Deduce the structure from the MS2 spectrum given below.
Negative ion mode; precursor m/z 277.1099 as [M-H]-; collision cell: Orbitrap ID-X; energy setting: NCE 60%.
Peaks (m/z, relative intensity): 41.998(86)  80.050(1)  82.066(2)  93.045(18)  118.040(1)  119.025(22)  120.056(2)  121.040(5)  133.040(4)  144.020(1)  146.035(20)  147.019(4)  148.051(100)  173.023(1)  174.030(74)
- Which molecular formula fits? C13H15FN4O2
- What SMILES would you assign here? O=C1NCc2cc(NC(=O)N3CCCC(F)C3)cnc21
